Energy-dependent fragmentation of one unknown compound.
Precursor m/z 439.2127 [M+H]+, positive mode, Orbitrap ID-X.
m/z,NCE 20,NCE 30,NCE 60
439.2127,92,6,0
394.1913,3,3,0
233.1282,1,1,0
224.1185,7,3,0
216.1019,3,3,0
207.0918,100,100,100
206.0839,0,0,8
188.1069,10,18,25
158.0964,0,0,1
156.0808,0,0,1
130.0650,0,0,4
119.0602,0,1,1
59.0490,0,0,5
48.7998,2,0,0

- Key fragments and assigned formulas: 207.0918 C14H11N2+; 188.1069 C12H14NO+
- So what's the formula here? C27H26N4O2
- Predicted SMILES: COCCn1cc(CC(=O)NC(c2ccccc2)c2nc3ccccc3[nH]2)c2ccccc21
